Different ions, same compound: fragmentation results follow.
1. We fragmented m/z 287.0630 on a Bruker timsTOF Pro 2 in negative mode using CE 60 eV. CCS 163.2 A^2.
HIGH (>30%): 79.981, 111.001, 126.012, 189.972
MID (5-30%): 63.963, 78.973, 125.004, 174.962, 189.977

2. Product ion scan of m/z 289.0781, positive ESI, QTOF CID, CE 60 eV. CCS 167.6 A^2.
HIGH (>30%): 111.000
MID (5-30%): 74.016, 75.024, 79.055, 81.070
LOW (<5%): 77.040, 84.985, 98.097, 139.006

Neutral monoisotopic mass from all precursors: 288.0703 from 287.0630 as [M-H]-; 288.0708 from 289.0781 as [M+H]+.
Provide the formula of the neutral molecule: C12H17ClN2O2S
Fragment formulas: from the [M+H]+ precursor, 111.000 C6H4Cl+; 81.070 C6H9+; 79.055 C6H7+; 75.024 C6H3+; 74.016 C6H2+
SMILES: NC1CCCCC1NS(=O)(=O)c1ccc(Cl)cc1
